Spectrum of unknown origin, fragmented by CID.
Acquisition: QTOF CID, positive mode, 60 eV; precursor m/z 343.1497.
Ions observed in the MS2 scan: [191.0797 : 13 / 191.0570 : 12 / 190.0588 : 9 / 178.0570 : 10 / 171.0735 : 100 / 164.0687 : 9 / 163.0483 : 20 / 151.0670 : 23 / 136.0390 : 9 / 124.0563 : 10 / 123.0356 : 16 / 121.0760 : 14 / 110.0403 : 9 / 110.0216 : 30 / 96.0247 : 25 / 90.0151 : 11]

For [M+H]+ the neutral molecule weighs 343.1497 - 1.0073 = 342.1424.
Q: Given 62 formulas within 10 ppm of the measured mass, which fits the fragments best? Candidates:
C10H19N10O2P -1.7 ppm, 83%
C12H22F3N4O2P -2.4 ppm, 93%
C14H17F3N6O +2.4 ppm, 100%
C16H23FN2O3S +3.2 ppm, 100%
Candidate C14H17F3N6O preferred (+2.4 ppm, RDBE 8); candidates such as C16H23FN2O3S achieve the same coverage only with more heteroatom kinds.
Main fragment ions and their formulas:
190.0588 C7H7F3N3+, loss of C7H11N3O
178.0570 C6H7F3N3+, loss of C8H11N3O
163.0483 C6H6F3N2+, loss of C8H12N4O
121.0760 C7H9N2+, loss of C7H9F3N4O
Assign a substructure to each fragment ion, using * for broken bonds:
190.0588 *CCn1c(C*)nnc1CC(F)(F)F
The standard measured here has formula C14H17F3N6O and structure FC(F)(F)Cc1nnc2n1CCN(Cc1noc(C3CCC3)n1)C2.
